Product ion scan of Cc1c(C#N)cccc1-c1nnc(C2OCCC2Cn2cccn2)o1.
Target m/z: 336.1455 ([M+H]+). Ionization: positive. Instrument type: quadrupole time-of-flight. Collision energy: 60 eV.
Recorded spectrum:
30-100%: 83.0499 [C5H7O+]	116.0504 [C8H6N+]	142.0535 [C9H6N2+]	143.0612 [C9H7N2+]
5-30%: 81.0456 [C4H5N2+]	89.0391 [C7H5+]	114.0344 [C8H4N+]	141.0456 [C9H5N2+]
